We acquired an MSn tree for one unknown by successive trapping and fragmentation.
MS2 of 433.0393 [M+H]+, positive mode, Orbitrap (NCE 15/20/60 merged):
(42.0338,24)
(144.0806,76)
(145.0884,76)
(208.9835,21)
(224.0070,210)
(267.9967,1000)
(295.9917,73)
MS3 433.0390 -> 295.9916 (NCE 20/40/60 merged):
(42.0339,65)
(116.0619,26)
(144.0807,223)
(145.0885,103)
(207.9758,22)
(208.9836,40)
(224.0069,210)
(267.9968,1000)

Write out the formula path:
C19H18BrN2O5+ -(C7H7NO2)-> C12H11BrNO3+
Q: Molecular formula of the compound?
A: C19H17BrN2O5
Q: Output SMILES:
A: COC(=O)N1CCc2ccc(Br)cc2C1C(=O)Nc1ccc2c(c1)OCO2
